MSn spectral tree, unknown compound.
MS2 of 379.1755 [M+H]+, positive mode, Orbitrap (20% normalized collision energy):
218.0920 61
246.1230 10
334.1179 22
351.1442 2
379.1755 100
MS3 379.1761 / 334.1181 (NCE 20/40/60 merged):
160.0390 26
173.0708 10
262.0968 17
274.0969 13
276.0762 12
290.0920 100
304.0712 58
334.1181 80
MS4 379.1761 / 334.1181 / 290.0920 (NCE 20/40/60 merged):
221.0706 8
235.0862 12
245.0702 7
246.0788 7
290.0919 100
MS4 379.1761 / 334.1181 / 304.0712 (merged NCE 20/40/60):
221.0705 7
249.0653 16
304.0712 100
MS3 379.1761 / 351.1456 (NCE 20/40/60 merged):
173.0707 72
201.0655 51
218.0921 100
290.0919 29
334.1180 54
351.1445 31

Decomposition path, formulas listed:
C21H23N4O3+, minus C2H7N gives C19H16N3O3+, minus C2H6 gives C17H10N3O3+
C21H23N4O3+, minus C2H4 gives C19H19N4O3+
1. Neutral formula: C21H22N4O3
2. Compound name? Finerenone
3. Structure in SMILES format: CCOc1ncc(C)c2c1C(c1ccc(C#N)cc1OC)C(C(N)=O)=C(C)N2
